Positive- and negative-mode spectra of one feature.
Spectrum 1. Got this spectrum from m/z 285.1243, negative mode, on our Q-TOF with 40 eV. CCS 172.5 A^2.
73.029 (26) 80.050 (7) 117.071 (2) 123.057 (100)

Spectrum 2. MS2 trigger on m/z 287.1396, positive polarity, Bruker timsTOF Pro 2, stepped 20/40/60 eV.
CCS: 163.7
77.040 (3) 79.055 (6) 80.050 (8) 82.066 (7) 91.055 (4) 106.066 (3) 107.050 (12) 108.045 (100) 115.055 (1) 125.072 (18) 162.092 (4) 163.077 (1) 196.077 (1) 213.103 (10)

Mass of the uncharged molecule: 286.1316 from 285.1243 as [M-H]-; 286.1323 from 287.1396 as [M+H]+.
{"formula": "C16H18N2O3", "fragments": "from the [M+H]+ precursor, 213.103 C13H13N2O+; 125.072 C6H9N2O+; 108.045 C6H6NO+; 82.066 C5H8N+; 80.050 C5H6N+", "smiles": "c1cc(C(=O)NC(c2ccccc2)C(C)C(=O)O)n(C)c1"}
